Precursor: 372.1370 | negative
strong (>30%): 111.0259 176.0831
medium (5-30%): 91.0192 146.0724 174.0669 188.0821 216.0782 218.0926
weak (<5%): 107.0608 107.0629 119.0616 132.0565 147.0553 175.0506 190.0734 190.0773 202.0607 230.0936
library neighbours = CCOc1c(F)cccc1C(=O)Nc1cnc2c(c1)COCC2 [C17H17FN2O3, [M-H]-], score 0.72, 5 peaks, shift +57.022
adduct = [M-H]-
candidate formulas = C19H20FN3O4 (+1.3 ppm), C20H16FN7 (-2.3 ppm), C20H21F2N3S (+5.0 ppm), C16H24FN3O4S (-7.7 ppm); 89 CHNOPSFCl formulas within 10 ppm
formula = C19H20FN3O4
smiles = CC(=O)Nc1cc(NC(C)=O)cc(C(=O)NCCOc2ccccc2F)c1
instrument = Bruker timsTOF Pro 2
collision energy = 60 eV
ccs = 191.8
